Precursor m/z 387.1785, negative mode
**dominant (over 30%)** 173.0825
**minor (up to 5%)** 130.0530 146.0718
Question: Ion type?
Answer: [M+HCOO]-
Question: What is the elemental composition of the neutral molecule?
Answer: C17H22N6O2
Question: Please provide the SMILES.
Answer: Cc1nc(-c2cccc(NC(=O)NC(C)CN3CCCC3=O)c2)n[nH]1
Question: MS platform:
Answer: Orbitrap ID-X
Question: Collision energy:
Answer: 60% (normalized)
